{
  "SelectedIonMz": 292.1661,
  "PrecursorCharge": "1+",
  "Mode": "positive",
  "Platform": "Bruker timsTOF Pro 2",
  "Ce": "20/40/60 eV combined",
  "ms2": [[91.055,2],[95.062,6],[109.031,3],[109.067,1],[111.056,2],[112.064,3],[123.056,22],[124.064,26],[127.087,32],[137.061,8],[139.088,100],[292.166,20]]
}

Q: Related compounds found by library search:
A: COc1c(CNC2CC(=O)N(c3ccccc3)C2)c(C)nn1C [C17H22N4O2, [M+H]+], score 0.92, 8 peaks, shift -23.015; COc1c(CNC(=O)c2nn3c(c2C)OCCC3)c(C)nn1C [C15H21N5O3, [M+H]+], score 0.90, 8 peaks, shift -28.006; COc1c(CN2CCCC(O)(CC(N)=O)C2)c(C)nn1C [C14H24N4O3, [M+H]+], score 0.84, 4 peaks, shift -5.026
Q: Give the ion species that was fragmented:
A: [M+H]+
Q: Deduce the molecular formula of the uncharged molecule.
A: C15H21N3O3
Q: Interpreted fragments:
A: 139.088 C7H11N2O+; 137.061 C8H9O2+; 127.087 C6H11N2O+; 124.064 C6H8N2O+; 123.056 C6H7N2O+
Q: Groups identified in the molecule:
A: amide; methoxy; furan; pyrazole
Q: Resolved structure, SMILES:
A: COc1c(CNC(=O)c2occc2C(C)C)c(C)nn1C
